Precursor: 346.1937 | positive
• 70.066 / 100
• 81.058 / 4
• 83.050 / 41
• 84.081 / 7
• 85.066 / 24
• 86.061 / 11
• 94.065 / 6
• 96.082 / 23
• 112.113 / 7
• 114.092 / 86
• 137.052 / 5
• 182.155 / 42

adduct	[M+H]+
neutral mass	345.1853
formula	C19H24FN3O2
rdbe	9
smiles	Fc1ccccc1-c1noc(CN(CC2CCCO2)C2CCCC2)n1
instrument	Bruker timsTOF Pro 2
collision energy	60 eV
ccs	183.3
